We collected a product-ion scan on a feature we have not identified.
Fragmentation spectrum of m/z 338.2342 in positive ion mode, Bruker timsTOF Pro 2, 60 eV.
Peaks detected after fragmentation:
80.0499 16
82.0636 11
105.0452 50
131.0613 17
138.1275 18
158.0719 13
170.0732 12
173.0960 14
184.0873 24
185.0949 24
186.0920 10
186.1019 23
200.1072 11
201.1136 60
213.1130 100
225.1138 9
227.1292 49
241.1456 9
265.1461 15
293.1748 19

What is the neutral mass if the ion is [M+H]+? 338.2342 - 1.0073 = 337.2269 Da.
17 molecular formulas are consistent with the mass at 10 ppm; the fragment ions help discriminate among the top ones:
C20H27N5 +0.8 ppm, 98%
C12H31N7O2S +2.8 ppm, 65%
C19H31NO4 +4.8 ppm, 59%
C20H32FNS +8.8 ppm, 59%
Since C20H27N5 explains more fragment intensity than any rival, it was chosen (+0.8 ppm, RDBE 10).
Proposed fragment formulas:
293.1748 C18H21N4+, loss of C2H7N
227.1292 C13H15N4+, loss of C7H13N
213.1130 C12H13N4+, loss of C8H15N
201.1136 C11H13N4+, loss of C9H15N
186.1019 C11H12N3+, loss of C9H16N2
185.0949 C11H11N3+, loss of C9H17N2
184.0873 C11H10N3+, loss of C9H18N2
138.1275 C9H16N+, loss of C11H12N4
105.0452 C6H5N2+, loss of C14H23N3
Correct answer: CCc1cc(N2CCCC3(CCNCC3)C2)nc(-c2ccncc2)n1 with formula C20H27N5
